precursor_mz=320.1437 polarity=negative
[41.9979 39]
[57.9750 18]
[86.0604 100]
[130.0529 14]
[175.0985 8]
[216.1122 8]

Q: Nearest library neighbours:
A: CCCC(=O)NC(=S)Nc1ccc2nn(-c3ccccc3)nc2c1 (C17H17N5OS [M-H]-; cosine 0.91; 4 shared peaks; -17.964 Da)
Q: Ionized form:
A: [M-H]-
Q: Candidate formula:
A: C16H23N3O2S
Q: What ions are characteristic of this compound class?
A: 41.9979 = cyanate
Q: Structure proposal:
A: N1(Cc2ccc(NC(=S)NC(=O)CCC)cc2)CCOCC1
Q: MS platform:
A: Orbitrap ID-X
Q: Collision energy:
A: NCE 60
